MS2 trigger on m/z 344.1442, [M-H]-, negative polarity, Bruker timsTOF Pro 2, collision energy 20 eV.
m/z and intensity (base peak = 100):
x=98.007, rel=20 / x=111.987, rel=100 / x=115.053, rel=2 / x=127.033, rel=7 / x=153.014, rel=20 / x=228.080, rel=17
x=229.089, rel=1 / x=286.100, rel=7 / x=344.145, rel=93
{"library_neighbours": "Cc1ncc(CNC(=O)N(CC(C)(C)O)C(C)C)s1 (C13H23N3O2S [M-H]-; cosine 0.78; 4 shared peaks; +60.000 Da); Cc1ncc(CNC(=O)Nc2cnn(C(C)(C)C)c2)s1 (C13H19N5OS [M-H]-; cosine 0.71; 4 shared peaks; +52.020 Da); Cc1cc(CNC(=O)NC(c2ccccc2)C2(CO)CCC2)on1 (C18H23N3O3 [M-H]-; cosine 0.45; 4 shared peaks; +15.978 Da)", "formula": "C18H23N3O2S", "precursor_ion": "C18H22N3O2S-", "fragments": "286.100 C15H16N3OS-, 228.080 C9H14N3O2S-, 153.014 C6H5N2OS-, 127.033 C5H7N2S-, 98.007 C4H4NS-", "smiles": "Cc1ncc(CNC(=O)N(CCCO)C2CCc3ccccc32)s1"}
